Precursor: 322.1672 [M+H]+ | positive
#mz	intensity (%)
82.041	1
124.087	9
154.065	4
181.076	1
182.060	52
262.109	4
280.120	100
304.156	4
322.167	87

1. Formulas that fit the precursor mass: C18H19N5O (+3.0 ppm), C10H20F5N5O (+3.5 ppm), C9H22F3N5O4 (-7.7 ppm), C16H29Cl2NO (-8.4 ppm); 25 CHNOPSFCl formulas within 10 ppm
2. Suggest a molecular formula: C18H19N5O
3. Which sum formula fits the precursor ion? C18H20N5O+
4. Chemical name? 5-phenyl-N-{[1-(propan-2-yl)-1H-1,2,4-triazol-5-yl]methyl}pyridine-3-carboxamide
5. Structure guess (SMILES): CC(C)n1ncnc1CNC(=O)c1cncc(-c2ccccc2)c1
6. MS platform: Bruker timsTOF Pro 2
7. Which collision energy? 20 eV
8. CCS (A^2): 187.9
